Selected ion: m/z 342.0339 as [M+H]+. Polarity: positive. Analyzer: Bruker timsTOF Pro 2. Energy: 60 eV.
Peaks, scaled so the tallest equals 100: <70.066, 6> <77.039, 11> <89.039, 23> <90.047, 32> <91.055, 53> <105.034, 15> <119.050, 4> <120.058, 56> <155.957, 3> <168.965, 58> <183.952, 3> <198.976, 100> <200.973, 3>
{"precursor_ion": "C14H17BrNO4+", "diagnostic_ions": "91.055 = benzyl/tropylium; 77.039 = phenyl", "formula": "C14H16BrNO4", "groups": "carboxylic acid, amide, methoxy, benzene ring, aryl bromide", "smiles": "COc1ccc(Br)c(CC(=O)NC2(C(=O)O)CCC2)c1", "name": "1-[2-(2-bromo-5-methoxyphenyl)acetamido]cyclobutane-1-carboxylic acid"}
